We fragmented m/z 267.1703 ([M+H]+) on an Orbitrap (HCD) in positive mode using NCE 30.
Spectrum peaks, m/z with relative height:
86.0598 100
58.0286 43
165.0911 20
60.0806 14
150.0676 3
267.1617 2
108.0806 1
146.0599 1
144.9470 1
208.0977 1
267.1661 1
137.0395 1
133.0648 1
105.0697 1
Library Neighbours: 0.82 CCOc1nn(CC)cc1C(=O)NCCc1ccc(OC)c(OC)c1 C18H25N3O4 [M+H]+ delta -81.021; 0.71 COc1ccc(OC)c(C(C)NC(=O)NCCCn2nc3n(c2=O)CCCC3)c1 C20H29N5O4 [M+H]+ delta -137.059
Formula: C14H22N2O3
Fragments: 165.0911 C10H13O2+; 86.0598 C4H8NO+; 58.0286 C2H4NO+
Smiles: CCN(C)C(=O)NCCc1ccc(OC)c(OC)c1
